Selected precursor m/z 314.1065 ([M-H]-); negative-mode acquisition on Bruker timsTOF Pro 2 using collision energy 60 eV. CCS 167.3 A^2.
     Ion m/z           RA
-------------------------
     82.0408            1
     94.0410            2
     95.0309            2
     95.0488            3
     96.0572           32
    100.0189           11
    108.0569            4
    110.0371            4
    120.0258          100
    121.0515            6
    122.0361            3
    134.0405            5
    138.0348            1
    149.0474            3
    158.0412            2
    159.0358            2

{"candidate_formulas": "C9H20Cl2FN7 (-1.1 ppm), C12H15F2N5O3 (-1.6 ppm), C15H14FN5O2 (+2.0 ppm), C14H18FNO6 (+6.2 ppm), C12H20F3NO3S (+6.9 ppm); 43 CHNOPSFCl formulas within 10 ppm", "formula": "C15H14FN5O2", "fragments": "120.0258 C7H3FN-; 100.0189 C7H2N-; 96.0572 C4H6N3-", "rdbe": "11", "smiles": "Cc1n[nH]c(C2CN(C(=O)c3cccc(F)c3C#N)CCO2)n1"}
